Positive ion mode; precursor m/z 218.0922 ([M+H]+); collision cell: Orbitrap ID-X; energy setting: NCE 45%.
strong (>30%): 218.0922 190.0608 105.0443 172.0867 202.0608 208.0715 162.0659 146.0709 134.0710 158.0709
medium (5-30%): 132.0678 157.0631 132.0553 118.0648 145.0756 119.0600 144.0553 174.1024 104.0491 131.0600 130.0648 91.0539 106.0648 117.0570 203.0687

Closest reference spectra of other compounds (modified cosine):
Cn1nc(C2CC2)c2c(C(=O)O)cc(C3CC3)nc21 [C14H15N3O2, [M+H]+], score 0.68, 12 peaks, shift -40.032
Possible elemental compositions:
C11H11N3O2 (-0.9 ppm), C8H15ClF3N (+1.9 ppm), C6H12ClN7 (+3.0 ppm)
Give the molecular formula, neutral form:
C11H11N3O2
Label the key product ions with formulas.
202.0608 C10H8N3O2+, 190.0608 C9H8N3O2+, 172.0867 C10H10N3+, 162.0659 C8H8N3O+, 146.0709 C8H8N3+
Any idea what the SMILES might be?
c1(C(=O)O)cc(C2CC2)nc2c1cnn2C
